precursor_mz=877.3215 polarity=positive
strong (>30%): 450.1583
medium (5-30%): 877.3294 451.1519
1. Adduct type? [2M+Na]+
2. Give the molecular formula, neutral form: C21H25N5O3S
3. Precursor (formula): C42H50N10NaO6S2+
4. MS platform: Bruker timsTOF Pro 2
5. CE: 20/40/60 eV combined
6. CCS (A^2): 276.6
